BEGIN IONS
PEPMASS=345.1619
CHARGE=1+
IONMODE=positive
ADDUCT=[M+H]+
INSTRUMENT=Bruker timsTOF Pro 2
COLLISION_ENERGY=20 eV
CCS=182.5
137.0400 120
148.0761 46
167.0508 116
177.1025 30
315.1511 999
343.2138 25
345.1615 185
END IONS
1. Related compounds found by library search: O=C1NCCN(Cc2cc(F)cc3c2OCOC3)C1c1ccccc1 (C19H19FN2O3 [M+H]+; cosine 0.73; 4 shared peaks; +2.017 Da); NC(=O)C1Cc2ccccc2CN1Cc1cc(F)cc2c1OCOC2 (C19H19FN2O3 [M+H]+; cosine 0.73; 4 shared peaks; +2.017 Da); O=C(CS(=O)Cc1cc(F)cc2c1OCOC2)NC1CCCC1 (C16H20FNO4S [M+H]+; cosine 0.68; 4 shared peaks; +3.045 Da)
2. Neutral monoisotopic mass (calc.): 344.1536
3. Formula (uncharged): C19H21FN2O3
4. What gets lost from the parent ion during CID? CH2O (formaldehyde) to 315.1511
5. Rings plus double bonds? 10
6. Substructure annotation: amide; tertiary amine; benzene ring; aryl fluoride
7. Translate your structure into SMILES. CNC(=O)c1ccc(CN(C)Cc2cc(F)cc3c2OCOC3)cc1
